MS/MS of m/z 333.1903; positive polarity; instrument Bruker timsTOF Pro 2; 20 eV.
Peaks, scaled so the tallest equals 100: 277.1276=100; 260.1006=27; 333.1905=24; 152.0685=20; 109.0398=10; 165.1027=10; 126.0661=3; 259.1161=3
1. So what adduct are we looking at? [M+H]+
2. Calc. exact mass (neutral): 332.1824
3. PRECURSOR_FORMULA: C15H24F3N4O+
4. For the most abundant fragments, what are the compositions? 277.1276 C11H16F3N4O+, 260.1006 C11H13F3N3O+, 165.1027 C9H13N2O+, 152.0685 C6H9F3N+, 109.0398 C5H5N2O+
5. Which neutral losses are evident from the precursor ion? C4H8 (butene) to 277.1276
6. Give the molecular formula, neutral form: C15H23F3N4O
7. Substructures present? amide; primary amine; piperidine; pyrazole; trifluoromethyl
8. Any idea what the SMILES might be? Cc1cc(C(=O)N2CC(N)CCC2C(F)(F)F)nn1C(C)(C)C
